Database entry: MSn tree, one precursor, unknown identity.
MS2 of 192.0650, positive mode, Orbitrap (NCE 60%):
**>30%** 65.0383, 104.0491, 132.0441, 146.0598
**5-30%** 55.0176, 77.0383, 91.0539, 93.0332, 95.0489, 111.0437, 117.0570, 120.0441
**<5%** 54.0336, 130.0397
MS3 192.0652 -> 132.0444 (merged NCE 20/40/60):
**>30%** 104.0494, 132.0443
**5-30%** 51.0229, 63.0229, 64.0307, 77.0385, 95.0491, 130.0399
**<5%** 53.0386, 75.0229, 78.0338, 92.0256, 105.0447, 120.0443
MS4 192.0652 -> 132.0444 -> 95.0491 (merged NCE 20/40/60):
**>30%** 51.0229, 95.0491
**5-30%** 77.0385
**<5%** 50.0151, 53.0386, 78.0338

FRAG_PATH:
C10H10NO3+ -(C2H4O2)-> C8H6NO+
adduct	[M+H]+
formula	C10H9NO3
smiles	O=C(O)CCc1nc2ccccc2o1
